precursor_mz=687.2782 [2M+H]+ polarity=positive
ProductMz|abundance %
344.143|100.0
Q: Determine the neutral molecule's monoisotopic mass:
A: 343.1354
Q: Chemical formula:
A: C18H21N3O2S
Q: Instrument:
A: Bruker timsTOF Pro 2
Q: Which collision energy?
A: 20 eV
Q: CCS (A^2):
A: 259.4
